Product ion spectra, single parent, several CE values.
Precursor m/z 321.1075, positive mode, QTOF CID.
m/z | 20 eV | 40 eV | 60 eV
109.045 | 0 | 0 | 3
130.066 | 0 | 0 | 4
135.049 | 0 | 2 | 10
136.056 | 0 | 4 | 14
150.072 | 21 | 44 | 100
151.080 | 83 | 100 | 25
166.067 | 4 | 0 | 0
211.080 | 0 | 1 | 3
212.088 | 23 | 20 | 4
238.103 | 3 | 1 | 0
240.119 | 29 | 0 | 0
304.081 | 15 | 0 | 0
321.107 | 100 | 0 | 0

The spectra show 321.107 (C16H18FN2O2S+) as the strongest signal at low energy, with 150.072 (C9H9FN+) taking its place at high energy.
- which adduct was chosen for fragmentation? [M+H]+
- Main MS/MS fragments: 304.081 C16H15FNO2S+; 240.119 C16H15FN+; 212.088 C14H11FN+; 150.072 C9H9FN+; 136.056 C8H7FN+
- Best-fit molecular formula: C16H17FN2O2S
- SMILES: NS(=O)(=O)c1ccccc1CN1CCCc2cc(F)ccc21
- Proper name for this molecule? 2-[(6-fluoro-1,2,3,4-tetrahydroquinolin-1-yl)methyl]benzene-1-sulfonamide
